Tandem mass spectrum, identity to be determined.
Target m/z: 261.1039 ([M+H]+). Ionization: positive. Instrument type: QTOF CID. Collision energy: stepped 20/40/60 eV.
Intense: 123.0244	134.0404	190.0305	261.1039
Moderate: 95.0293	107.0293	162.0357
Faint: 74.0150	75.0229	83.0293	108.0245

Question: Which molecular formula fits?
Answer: C14H13FN2O2
Question: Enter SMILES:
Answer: CC1CN(C(=O)c2ncoc2-c2ccccc2F)C1
Question: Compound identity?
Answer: 5-(2-fluorophenyl)-4-(3-methylazetidine-1-carbonyl)-1,3-oxazole
